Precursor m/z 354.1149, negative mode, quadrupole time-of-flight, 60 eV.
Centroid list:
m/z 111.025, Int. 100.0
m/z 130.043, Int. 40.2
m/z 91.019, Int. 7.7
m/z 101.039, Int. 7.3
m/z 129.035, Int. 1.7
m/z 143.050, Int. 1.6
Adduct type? [M-H]-. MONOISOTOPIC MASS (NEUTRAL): 355.1220. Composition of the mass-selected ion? C20H17FNO4-. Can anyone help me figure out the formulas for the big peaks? 130.043 C9H6O-; 111.025 C6H4FO-; 101.039 C8H5-; 91.019 C6H3O-. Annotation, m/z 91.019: C6H3O-. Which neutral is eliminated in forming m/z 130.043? C11H11FNO3. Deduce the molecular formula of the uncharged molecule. C20H18FNO4. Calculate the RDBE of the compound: 12. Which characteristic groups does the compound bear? carboxylic acid; tertiary amine; benzene ring; pyrrolidine; furan; aryl fluoride. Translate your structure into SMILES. O=C(O)c1cc2cc(CN3CCC(Oc4cccc(F)c4)C3)ccc2o1. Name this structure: 5-{[3-(3-fluorophenoxy)pyrrolidin-1-yl]methyl}-1-benzofuran-2-carboxylic acid.
